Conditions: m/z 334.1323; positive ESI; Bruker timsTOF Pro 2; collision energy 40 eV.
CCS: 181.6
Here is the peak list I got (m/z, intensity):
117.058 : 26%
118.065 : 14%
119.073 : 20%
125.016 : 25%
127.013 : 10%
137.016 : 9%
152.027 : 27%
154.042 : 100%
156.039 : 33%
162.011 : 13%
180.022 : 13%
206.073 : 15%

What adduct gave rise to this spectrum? [M+H]+
Formula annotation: C17H20ClN3O2
SMILES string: O=C(CC1(O)CCC1)NCC(c1ccc(Cl)cc1)n1ccnc1
